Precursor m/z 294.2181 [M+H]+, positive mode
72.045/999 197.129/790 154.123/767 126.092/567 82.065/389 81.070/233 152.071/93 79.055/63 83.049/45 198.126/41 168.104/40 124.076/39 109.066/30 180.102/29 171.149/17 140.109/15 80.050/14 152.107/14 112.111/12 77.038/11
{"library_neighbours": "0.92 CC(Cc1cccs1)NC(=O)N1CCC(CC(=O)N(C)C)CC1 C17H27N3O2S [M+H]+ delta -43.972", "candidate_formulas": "C16H27N3O2 (+1.7 ppm), C13H28FN3O3 (-2.2 ppm), C15H32ClNO2 (-4.5 ppm), C11H28ClN7 (+4.6 ppm), C13H31N3O2S (-9.8 ppm); 8 CHNOPSFCl formulas within 10 ppm", "formula": "C16H27N3O2", "precursor_ion": "C16H28N3O2+", "fragments": "197.129 C10H17N2O2+; 154.123 C9H16NO+; 72.045 C3H6NO+", "smiles": "CN(C)C(=O)CC1CCN(C(=O)NC2C=CCCC2)CC1", "name": "N-(cyclohex-2-en-1-yl)-4-[(dimethylcarbamoyl)methyl]piperidine-1-carboxamide", "instrument": "Bruker timsTOF Pro 2", "collision_energy": "40 eV", "ccs": "172.1"}
